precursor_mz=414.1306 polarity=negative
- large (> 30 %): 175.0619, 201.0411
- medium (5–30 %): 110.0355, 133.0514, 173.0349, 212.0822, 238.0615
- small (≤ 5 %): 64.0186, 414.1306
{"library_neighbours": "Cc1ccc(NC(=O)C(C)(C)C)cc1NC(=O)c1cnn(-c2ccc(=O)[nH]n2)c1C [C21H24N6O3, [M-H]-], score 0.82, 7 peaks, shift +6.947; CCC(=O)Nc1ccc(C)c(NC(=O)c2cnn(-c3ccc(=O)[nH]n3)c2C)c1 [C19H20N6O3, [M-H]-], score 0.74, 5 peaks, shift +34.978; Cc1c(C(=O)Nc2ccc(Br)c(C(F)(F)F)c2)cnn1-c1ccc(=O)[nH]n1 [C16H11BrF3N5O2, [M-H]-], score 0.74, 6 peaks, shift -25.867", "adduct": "[M-H]-", "neutral_mass": "415.1393", "candidate_formulas": "C19H27FNO4PS (-0.9 ppm), C20H27ClFNO3S (-1.3 ppm), C19H19F2N7S (-2.9 ppm), C21H17N7O3 (-3.4 ppm), C20H25Cl2F2N3 (-3.6 ppm); 80 CHNOPSFCl formulas within 5 ppm", "formula": "C21H17N7O3", "fragments": "238.0615 C13H8N3O2-; 212.0822 C12H10N3O-; 201.0411 C9H5N4O2-; 175.0619 C8H7N4O-; 133.0514 C6H5N4-", "smiles": "Cc1c(C(=O)Nc2cccc(C(=O)Nc3ccncc3)c2)cnn1-c1ccc(=O)[nH]n1", "instrument": "Orbitrap ID-X", "collision_energy": "NCE 30"}
